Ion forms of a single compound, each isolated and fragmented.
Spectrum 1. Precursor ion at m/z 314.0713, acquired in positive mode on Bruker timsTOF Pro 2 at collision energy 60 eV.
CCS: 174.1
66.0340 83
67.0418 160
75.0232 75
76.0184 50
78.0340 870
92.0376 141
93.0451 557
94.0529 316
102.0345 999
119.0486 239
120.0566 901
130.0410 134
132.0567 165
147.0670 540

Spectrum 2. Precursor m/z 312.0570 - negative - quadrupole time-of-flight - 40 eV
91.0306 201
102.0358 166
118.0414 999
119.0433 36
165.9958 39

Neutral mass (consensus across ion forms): 313.0640 from 314.0713 as [M+H]+, 313.0643 from 312.0570 as [M-H]-
formula: C14H11N5O2S
fragments: from the [M-H]- precursor, 165.9958 C7H4NO2S-; 118.0414 C6H4N3-; 102.0358 C7H4N-
smiles: c1cc(S(=O)(=O)NCc2nnc3ccccn23)ccc1C#N
